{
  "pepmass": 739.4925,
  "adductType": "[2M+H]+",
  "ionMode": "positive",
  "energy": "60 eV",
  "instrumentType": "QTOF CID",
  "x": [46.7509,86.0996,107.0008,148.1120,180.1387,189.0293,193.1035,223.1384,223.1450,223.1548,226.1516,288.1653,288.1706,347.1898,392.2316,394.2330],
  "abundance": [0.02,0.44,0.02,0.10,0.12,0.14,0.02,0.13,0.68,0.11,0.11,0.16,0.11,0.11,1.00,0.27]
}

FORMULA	C22H31N3O2
SMILES	O=C(NC1CCC(C(=O)N2CCCCC2)C1)NC1CCC1c1ccccc1
NAME	3-[(1RS,2RS)-2-phenylcyclobutyl]-1-[(1S,3R)-3-(piperidine-1-carbonyl)cyclopentyl]urea
